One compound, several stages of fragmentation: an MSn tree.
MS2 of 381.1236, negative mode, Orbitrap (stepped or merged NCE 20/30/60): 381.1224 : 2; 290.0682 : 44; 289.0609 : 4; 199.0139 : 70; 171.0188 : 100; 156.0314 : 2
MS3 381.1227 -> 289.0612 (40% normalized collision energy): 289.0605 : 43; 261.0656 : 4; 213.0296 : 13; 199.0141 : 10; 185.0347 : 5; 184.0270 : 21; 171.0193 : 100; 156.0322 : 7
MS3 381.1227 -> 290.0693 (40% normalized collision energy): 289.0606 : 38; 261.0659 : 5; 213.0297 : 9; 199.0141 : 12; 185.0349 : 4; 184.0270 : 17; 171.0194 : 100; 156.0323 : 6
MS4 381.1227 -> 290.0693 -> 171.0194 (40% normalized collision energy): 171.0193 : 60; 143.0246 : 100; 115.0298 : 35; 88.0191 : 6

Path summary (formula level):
C24H17N2O3- -(C7H8)-> C17H9N2O3-
C24H17N2O3- -(C7H7)-> C17H10N2O3- -(C8H7O)-> C9H3N2O2-
{"adduct": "[M-H]-", "formula": "C24H18N2O3", "name": "6,7-bis(benzyloxy)-4-oxo-1,4-dihydroquinoline-3-carbonitrile", "smiles": "N#Cc1c[nH]c2cc(OCc3ccccc3)c(OCc3ccccc3)cc2c1=O"}
